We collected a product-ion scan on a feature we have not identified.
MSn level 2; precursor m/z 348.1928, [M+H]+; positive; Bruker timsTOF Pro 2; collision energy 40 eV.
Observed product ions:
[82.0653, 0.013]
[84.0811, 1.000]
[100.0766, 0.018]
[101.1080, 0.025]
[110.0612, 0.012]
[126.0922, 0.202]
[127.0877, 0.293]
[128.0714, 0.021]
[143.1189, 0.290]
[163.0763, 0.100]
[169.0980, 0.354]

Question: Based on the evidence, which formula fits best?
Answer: C18H25N3O4
Question: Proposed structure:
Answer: O=C(NCCc1ccc2c(c1)OCCO2)N1CCCC(NC(C)=O)C1
